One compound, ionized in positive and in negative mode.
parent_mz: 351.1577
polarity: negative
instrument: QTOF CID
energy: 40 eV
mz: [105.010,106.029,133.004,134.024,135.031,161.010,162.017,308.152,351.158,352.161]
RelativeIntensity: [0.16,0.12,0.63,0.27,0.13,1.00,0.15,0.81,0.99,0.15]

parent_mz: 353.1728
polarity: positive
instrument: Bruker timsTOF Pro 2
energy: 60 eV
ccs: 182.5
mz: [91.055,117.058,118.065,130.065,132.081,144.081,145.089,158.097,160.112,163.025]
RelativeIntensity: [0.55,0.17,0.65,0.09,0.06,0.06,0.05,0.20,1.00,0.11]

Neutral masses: 352.1650 from 351.1577 as [M-H]-; 352.1655 from 353.1728 as [M+H]+.
Q: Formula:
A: C18H20N6O2
Q: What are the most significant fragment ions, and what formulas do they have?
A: from the [M+H]+ precursor, 160.112 C11H14N+; 158.097 C11H12N+; 118.065 C8H8N+; 117.058 C8H7N+; 91.055 C7H7+
Q: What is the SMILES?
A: CN(Cc1ccccc1N1CCCC1)C(=O)c1n[nH]c2c(=O)[nH]cnc12
Q: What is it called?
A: N-methyl-7-oxo-N-{[2-(pyrrolidin-1-yl)phenyl]methyl}-1H,6H,7H-pyrazolo[4,3-d]pyrimidine-3-carboxamide
